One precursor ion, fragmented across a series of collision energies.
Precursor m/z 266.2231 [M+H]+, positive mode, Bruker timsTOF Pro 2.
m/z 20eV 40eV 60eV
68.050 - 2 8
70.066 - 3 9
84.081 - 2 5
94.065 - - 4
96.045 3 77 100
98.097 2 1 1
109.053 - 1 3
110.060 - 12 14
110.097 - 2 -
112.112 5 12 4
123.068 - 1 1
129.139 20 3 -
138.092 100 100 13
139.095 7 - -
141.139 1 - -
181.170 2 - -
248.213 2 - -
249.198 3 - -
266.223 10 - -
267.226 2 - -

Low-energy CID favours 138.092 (C8H12NO+), whereas high-energy CID favours 96.045 (C5H6NO+).
What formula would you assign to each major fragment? 138.092 C8H12NO+, 129.139 C7H17N2+, 112.112 C7H14N+, 110.060 C6H8NO+, 96.045 C5H6NO+
Write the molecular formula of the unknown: C15H27N3O
SMILES: c1(C)nc(CCC)oc1CN1CCCCC1CCN
What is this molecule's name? 2-{1-[(4-methyl-2-propyl-1,3-oxazol-5-yl)methyl]piperidin-2-yl}ethan-1-amine
